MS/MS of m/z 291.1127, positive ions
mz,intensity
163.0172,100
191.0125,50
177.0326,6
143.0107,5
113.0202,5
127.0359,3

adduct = [M+H]+
neutral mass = 290.1042
candidate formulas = C9H16FN6O2P (-0.7 ppm), C13H14F4N2O (+4.1 ppm), C7H17ClF2N6O2 (-5.3 ppm), C7H16F2N4O6 (+5.6 ppm), C13H20FO4P (-10.0 ppm); 40 CHNOPSFCl formulas within 10 ppm
formula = C13H14F4N2O
groups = amide, primary amine, benzene ring, pyrrolidine, trifluoromethyl, aryl fluoride
smiles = NCC1CCCN1C(=O)c1cccc(C(F)(F)F)c1F
instrument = Bruker timsTOF Pro 2
collision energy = 60 eV
